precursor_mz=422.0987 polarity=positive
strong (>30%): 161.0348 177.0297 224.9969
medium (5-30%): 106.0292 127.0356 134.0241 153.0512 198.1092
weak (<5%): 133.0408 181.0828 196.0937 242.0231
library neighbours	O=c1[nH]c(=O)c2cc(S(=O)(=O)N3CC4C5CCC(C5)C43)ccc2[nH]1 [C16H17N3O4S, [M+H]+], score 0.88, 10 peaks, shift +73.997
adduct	[M+H]+
formula	C19H17F2N3O4S
fragments	224.9969 C8H5N2O4S+, 198.1092 C11H14F2N+, 161.0348 C8H5N2O2+, 153.0512 C9H7F2+, 127.0356 C7H5F2+
rdbe	12
name	6-{[2-(2,4-difluorophenyl)piperidin-1-yl]sulfonyl}-1,2,3,4-tetrahydroquinazoline-2,4-dione
smiles	O=c1[nH]c(=O)c2cc(S(=O)(=O)N3CCCCC3c3ccc(F)cc3F)ccc2[nH]1
instrument	Bruker timsTOF Pro 2
collision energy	40 eV
ccs	183.6
